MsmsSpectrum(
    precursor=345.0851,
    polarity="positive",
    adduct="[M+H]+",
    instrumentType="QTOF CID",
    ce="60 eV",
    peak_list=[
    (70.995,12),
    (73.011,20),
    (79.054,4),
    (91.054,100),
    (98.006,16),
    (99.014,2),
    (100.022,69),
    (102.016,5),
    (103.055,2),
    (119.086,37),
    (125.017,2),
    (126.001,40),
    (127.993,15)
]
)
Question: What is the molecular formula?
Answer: C16H16N4OS2
Question: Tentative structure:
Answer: c1ccccc1C(C)(C)c1nnc(NC(=O)c2scnc2C)s1
Question: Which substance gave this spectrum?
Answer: 4-methyl-N-[5-(2-phenylpropan-2-yl)-1,3,4-thiadiazol-2-yl]-1,3-thiazole-5-carboxamide
